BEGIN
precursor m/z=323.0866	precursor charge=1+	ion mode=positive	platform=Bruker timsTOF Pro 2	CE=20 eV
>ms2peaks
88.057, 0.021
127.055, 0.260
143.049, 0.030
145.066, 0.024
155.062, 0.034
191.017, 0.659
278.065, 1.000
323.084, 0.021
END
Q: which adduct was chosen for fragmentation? [M+H]+. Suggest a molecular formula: C15H15FN2O3S. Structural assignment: NC(=O)C1CC(F)CN1S(=O)(=O)c1cccc2ccccc12. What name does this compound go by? (2S,4R)-4-fluoro-1-(naphthalene-1-sulfonyl)pyrrolidine-2-carboxamide.
